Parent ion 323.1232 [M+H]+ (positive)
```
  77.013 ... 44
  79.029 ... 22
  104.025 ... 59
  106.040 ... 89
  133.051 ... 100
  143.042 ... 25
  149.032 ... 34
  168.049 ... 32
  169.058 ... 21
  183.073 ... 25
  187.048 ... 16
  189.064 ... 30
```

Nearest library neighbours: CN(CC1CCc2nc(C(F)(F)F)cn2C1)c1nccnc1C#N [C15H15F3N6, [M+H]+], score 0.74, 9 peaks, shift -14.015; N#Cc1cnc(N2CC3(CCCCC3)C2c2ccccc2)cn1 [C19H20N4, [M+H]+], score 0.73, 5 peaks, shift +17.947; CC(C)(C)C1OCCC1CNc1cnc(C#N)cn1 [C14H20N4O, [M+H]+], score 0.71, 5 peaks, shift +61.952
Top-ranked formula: C14H13F3N6
Assign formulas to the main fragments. 133.051 C6H5N4+, 106.040 C5H4N3+, 104.025 C5H2N3+
Tentative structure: N(CC1CCc2nc(C(F)(F)F)cn2C1)c1cnc(C#N)cn1
Instrument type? Bruker timsTOF Pro 2
Collision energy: 60 eV
Collision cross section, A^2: 176.8
